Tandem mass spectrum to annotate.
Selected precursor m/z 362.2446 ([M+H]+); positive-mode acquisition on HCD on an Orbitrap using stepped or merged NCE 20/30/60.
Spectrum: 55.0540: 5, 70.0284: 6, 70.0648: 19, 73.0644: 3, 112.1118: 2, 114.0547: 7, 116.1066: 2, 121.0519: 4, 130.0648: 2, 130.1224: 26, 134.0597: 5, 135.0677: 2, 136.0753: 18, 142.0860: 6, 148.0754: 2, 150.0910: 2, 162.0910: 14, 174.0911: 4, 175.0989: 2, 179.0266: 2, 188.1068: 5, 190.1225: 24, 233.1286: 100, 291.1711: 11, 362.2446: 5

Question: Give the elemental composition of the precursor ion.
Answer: C20H32N3O3+
Question: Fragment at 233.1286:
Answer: C13H17N2O2+
Question: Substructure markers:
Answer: 70.0648 = pyrrolinium (proline/pyrrolidine immonium)
Question: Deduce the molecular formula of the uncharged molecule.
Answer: C20H31N3O3
Question: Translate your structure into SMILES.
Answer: C1CC(NC(=O)N2CCCC2CC(C)O)CCN1c1ccccc1OC
